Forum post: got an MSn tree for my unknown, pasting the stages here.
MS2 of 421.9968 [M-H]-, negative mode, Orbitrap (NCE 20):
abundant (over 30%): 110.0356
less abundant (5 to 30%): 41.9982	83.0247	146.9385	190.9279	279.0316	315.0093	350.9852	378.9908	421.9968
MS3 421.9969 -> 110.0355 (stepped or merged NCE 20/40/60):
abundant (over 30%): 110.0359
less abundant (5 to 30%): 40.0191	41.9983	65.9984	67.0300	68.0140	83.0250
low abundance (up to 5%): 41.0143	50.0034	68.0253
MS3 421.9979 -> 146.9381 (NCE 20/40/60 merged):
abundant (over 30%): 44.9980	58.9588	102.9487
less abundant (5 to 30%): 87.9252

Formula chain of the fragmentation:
C17H11Cl3N5O2- -(C13H7Cl3N2O)-> C4H4N3O-
- Molecular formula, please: C17H12Cl3N5O2
- Connectivity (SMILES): NC(=O)c1nnn(Cc2cc(Cl)c(C(=O)c3ccc(Cl)cc3)c(Cl)c2)c1N
- What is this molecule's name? Carboxyamidotriazole
